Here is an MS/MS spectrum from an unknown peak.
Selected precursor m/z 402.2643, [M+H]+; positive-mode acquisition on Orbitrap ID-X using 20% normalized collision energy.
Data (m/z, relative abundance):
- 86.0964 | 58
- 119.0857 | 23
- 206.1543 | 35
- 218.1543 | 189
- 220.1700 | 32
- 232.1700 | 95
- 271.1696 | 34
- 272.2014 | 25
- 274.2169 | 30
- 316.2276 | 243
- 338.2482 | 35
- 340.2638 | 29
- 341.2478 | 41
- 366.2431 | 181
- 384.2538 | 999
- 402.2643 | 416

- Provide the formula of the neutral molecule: C24H35NO4
- Canonical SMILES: CC1=CC2C=C(C)C(C)C3C(CC(C)C)NC(=O)C23OC(=O)C=CCC(O)CC1
